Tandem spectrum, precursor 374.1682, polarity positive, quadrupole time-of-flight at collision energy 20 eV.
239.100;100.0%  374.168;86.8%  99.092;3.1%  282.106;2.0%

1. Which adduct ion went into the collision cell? [M+H]+
2. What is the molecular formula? C20H21F2N3O2
3. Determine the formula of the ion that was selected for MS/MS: C20H22F2N3O2+
4. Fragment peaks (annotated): 239.100 C12H13F2N2O+, 99.092 C5H11N2+
5. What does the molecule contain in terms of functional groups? amide; tertiary amine; benzene ring; piperazine; aryl fluoride
6. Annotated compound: N-benzyl-2-[4-(2,6-difluorobenzoyl)piperazin-1-yl]acetamide
7. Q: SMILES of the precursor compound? c1(F)cccc(F)c1C(=O)N1CCN(CC(=O)NCc2ccccc2)CC1
